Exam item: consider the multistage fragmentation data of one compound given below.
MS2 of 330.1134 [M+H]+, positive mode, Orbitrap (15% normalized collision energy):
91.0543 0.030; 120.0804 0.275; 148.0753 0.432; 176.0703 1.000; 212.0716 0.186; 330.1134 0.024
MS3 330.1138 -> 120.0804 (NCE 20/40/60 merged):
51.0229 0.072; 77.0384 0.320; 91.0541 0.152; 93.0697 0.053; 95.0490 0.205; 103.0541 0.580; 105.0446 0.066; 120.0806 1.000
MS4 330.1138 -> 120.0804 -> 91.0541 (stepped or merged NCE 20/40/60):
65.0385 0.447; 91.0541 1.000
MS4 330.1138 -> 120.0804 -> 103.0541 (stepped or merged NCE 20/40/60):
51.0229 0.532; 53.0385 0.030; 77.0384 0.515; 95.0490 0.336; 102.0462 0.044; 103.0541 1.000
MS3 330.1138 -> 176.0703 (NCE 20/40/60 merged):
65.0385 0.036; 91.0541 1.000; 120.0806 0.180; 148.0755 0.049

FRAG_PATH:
C18H17FNO4+ -(C10H7FO4)-> C8H10N+ -(CH3N)-> C7H7+
C18H17FNO4+ -(C10H7FO4)-> C8H10N+ -(H3N)-> C8H7+
C18H17FNO4+ -(C8H7FO2)-> C10H10NO2+
1. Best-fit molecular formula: C18H16FNO4
2. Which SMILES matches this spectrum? O=C(Cc1ccccc1)NCC(=O)OCC(=O)c1ccc(F)cc1
